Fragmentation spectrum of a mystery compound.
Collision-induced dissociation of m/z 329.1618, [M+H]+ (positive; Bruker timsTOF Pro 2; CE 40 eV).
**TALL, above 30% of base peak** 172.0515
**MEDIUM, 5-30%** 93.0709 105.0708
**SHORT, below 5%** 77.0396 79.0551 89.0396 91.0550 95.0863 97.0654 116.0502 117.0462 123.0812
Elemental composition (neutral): C17H20N4O3. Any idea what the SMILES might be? O=C(NC1CC(O)C12CCOCC2)c1cnn(-c2ccccc2)n1.
